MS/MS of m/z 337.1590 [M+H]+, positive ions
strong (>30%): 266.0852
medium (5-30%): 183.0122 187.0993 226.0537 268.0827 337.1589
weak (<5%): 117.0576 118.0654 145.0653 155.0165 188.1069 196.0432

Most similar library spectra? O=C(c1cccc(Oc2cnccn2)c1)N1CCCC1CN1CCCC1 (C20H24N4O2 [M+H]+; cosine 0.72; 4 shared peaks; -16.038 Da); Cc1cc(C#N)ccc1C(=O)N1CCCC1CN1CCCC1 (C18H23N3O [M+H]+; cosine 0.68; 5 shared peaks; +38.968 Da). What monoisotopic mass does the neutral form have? 336.1508. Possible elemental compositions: C15H29O4PS (-2.1 ppm), C17H24N2O3S (+2.9 ppm), C18H25O4P (+8.0 ppm); 50 CHNOPSFCl formulas within 10 ppm. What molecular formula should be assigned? C17H24N2O3S. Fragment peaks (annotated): 266.0852 C13H16NO3S+; 226.0537 C10H12NO3S+; 188.1069 C12H14NO+; 187.0993 C12H13NO+; 183.0122 C8H7O3S+. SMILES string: O=S(C)(=O)c1cccc(C(=O)N(CCN(C)C2CC2)C2CC2)c1. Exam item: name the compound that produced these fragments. N-cyclopropyl-N-{2-[cyclopropyl(methyl)amino]ethyl}-3-methanesulfonylbenzamide. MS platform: Bruker timsTOF Pro 2. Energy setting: stepped 20/40/60 eV. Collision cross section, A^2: 182.6.
